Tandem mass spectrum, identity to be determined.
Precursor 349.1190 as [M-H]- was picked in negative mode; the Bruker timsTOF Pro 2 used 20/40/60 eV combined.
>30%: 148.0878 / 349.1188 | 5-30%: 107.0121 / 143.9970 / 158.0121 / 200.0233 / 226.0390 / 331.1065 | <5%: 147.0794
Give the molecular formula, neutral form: C15H19ClN6O2
SMILES: COc1ncc(Cl)c(NCC2CCC(c3nc(C4CC4)n[nH]3)O2)n1
